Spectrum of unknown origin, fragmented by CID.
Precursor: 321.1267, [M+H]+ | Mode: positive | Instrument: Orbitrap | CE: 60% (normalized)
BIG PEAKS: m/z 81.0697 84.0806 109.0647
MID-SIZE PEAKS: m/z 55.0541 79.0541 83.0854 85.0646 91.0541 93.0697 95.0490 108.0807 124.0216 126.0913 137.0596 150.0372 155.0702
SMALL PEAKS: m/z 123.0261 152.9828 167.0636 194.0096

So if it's [M+H]+, the molecule itself is 321.1267 - 1.0073 = 320.1194 Da.
With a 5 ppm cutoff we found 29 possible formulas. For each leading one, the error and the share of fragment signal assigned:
C16H20N2O3S -0.1 ppm, 98%
C10H21N6O2PS +3.1 ppm, 96%
C13H21FN2O4S -3.7 ppm, 98%
C9H17FN8O2S +4.7 ppm, 96%
Fragment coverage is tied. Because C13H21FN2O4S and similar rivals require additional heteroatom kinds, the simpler C16H20N2O3S is chosen (-0.1 ppm; RDBE 8).
Assigned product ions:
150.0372 C8H8NS+, loss of C8H13NO3
137.0596 C8H9O2+, loss of C8H12N2OS
126.0913 C7H12NO+, loss of C9H9NO2S
109.0647 C7H9O+, loss of C9H12N2O2S
108.0807 C7H10N+, loss of C9H11NO3S
93.0697 C7H9+, loss of C9H12N2O3S
85.0646 C5H9O+, loss of C11H12N2O2S
83.0854 C6H11+, loss of C10H10N2O3S
81.0697 C6H9+, loss of C10H12N2O3S
Output: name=N-[(5,5-dimethyl-2-oxotetrahydrofuran-3-yl)acetyl]-N'-(3-methylphenyl)thiourea; formula=C16H20N2O3S; smiles=Cc1cccc(NC(=S)NC(=O)CC2CC(C)(C)OC2=O)c1
